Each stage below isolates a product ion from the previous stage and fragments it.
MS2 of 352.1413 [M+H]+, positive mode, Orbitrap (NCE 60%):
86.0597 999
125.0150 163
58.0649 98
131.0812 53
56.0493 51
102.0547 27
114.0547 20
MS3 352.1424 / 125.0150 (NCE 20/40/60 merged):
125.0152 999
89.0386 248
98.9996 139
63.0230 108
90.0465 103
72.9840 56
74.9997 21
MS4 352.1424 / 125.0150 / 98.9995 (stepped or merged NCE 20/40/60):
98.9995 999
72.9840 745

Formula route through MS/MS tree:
C17H23ClN3O3+, minus C10H17N3O3 gives C7H6Cl+, minus C2H2 gives C5H4Cl+
Q: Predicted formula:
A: C17H22ClN3O3
Q: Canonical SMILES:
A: NC(=O)C1CN(C(=O)NCC2(c3ccc(Cl)cc3)CCC2)CCO1
